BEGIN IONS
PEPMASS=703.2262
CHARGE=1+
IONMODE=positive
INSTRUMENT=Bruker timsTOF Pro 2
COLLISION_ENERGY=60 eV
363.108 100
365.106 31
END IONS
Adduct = [2M+Na]+
Neutral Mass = 340.1190
Formula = C16H21ClN2O4
Precursor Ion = C32H42Cl2N4NaO8+
